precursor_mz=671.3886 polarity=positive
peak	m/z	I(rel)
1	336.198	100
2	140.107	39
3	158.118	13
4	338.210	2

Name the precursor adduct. [2M+H]+. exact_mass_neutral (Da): 335.1897. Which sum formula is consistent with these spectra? C19H26FNO3. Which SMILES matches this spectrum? CC(CC(=O)N1CCCC(CCC(=O)O)C1)Cc1cccc(F)c1. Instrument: Bruker timsTOF Pro 2. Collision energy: 40 eV. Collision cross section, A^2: 242.4.
